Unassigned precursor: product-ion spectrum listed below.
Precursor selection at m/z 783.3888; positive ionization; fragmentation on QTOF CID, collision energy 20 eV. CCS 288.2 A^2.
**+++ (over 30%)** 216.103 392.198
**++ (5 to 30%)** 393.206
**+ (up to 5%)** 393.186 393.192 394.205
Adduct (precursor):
[2M+H]+
Molecular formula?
C23H25N3O3
Anyone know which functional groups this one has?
amide, lactam, benzene ring
Structure, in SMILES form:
O=C1CCCc2cc(NC(=O)C(c3ccccc3)N3CCCCC3=O)ccc2N1
